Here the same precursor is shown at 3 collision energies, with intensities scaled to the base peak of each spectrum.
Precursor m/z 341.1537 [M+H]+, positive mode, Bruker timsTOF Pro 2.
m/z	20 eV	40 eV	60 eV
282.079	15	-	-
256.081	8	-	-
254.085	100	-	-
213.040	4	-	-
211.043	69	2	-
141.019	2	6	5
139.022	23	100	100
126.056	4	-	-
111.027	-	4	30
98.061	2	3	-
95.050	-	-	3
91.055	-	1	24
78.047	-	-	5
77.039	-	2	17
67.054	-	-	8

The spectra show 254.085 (C12H16NO3S+) as the strongest signal at low energy, with 139.022 (C7H7OS+) taking its place at high energy.
Q: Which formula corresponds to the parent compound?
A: C16H24N2O4S
Q: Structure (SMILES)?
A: CCCNC(=O)C(C)NC(=O)CCS(=O)(=O)c1ccc(C)cc1
